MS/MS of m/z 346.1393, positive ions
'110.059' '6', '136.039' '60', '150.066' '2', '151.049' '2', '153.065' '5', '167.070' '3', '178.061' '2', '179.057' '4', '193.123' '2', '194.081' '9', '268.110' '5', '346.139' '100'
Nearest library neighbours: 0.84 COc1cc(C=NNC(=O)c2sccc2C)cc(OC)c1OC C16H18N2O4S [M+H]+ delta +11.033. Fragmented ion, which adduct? [M+H]+. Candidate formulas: C12H20ClN7O3 (+1.2 ppm), C17H19N3O5 (-1.3 ppm), C10H16FN9O4 (+3.2 ppm); 30 CHNOPSFCl formulas within 5 ppm. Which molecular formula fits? C17H19N3O5. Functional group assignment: amide, methoxy, benzene ring, pyridine. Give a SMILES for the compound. COc1cc(OC)c(OC)cc1C=NNC(=O)c1ccc(=O)n(C)c1. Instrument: Orbitrap ID-X. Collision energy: 20% (normalized).
